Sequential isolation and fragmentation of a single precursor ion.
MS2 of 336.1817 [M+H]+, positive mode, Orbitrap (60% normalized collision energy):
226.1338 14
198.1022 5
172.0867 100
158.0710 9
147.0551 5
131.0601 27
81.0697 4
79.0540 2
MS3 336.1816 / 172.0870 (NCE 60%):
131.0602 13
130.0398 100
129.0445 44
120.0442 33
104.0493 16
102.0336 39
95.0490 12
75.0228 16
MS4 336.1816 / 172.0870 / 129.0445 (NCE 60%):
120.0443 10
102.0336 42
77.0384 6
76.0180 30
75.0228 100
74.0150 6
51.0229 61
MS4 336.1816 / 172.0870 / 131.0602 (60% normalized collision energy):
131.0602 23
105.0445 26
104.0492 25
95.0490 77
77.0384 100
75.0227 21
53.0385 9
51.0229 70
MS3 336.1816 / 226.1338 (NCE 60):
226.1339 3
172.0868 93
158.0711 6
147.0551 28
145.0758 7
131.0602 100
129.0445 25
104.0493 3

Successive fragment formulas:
C19H22N5O+, minus C9H12N2O gives C10H10N3+, minus C2H5N gives C8H5N2+
C19H22N5O+, minus C9H12N2O gives C10H10N3+, minus C2H3N gives C8H7N2+
C19H22N5O+, minus C5H6N2O gives C14H16N3+
Q: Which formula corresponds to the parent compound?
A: C19H21N5O
Q: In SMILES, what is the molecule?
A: Cc1cnc(OCC2CCCN(c3cnc4ccccc4n3)C2)nc1
